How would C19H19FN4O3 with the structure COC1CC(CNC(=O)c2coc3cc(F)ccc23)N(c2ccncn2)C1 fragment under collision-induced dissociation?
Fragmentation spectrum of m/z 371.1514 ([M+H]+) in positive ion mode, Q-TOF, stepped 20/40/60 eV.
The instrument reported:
mass/charge & abundance & ion \\
371.153 & 100 & C19H20FN4O3+ \\
163.020 & 61 & C9H4FO2+ \\
160.087 & 22 & C9H10N3+ \\
192.114 & 12 & C10H14N3O+ \\
120.056 & 11 &  \\
107.030 & 8 & C7H4F+ \\
152.082 & 6 & C7H10N3O+ \\
137.059 & 5 &  \\
108.056 & 4 & C5H6N3+ \\
CCS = 191.4
